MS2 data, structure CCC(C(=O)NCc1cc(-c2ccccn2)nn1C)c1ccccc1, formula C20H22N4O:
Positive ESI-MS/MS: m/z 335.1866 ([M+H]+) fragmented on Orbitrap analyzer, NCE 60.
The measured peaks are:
- ABUNDANT (30-100%): 105.070 130.065 172.087
- LESS ABUNDANT (5-30%): 91.054 105.044 117.057 129.057 160.087
